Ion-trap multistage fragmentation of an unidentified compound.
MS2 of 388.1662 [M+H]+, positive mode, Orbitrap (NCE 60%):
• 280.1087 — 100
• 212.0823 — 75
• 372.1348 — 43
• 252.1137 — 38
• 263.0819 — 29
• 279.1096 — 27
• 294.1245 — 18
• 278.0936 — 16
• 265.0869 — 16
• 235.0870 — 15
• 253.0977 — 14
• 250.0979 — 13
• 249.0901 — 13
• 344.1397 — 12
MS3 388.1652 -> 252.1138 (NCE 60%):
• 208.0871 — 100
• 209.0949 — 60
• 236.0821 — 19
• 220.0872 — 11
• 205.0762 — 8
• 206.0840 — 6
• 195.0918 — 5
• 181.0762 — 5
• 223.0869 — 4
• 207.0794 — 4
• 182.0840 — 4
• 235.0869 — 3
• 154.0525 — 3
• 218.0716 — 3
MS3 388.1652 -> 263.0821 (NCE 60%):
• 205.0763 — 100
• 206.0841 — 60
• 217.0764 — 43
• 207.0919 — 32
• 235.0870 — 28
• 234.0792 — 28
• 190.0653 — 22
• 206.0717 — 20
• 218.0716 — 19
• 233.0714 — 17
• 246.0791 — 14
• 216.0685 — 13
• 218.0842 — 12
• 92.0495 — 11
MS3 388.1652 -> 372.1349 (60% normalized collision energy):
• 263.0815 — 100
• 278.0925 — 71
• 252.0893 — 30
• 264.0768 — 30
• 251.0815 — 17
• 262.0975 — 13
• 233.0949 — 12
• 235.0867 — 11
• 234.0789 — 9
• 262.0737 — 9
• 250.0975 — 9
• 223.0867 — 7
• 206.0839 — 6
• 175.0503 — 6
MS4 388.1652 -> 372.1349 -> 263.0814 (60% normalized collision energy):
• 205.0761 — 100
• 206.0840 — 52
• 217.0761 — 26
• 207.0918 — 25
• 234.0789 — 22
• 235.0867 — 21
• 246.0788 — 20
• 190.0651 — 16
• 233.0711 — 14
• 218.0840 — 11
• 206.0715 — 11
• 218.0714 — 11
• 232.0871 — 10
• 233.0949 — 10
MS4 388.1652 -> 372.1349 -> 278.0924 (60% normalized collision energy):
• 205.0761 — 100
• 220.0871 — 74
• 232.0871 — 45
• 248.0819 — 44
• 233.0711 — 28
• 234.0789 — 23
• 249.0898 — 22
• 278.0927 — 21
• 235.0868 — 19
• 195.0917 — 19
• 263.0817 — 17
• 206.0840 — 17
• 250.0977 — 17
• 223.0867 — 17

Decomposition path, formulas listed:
C23H22N3O3+ -(C8H8O2)-> C15H14N3O+
C23H22N3O3+ -(C7H11NO)-> C16H11N2O2+
C23H22N3O3+ -(CH4)-> C22H18N3O3+ -(C6H7NO)-> C16H11N2O2+
C23H22N3O3+ -(CH4)-> C22H18N3O3+ -(C6H6O)-> C16H12N3O2+
1. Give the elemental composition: C23H21N3O3
2. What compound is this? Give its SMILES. COc1cc2ncnc(Nc3ccc(Oc4ccccc4)cc3C)c2cc1OC
3. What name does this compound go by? APS-2-79
